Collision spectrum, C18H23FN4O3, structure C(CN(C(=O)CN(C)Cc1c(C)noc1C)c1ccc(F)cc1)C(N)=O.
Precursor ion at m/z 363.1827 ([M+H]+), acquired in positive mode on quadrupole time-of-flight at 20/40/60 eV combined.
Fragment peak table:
110.060 [999] 254.130 [534] 153.103 [493] 68.050 [427] 124.056 [355] 363.183 [309] 183.093 [294] 266.131 [128] 166.066 [46] 237.103 [36].
